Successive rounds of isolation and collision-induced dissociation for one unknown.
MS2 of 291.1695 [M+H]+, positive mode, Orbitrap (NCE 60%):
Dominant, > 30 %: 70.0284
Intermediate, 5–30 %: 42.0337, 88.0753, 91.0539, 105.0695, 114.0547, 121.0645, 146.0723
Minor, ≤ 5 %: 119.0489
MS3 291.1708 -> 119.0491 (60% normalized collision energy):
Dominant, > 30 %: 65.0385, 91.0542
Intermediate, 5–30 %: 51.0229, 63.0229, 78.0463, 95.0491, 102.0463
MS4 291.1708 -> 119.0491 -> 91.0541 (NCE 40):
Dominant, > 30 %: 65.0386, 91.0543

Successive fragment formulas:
C16H23N2O3+ -(C8H16N2O2)-> C8H7O+ -(CO)-> C7H7+
1. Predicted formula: C16H22N2O3
2. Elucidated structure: COc1ccccc1C1(CNC(=O)N2CCOCC2)CC1
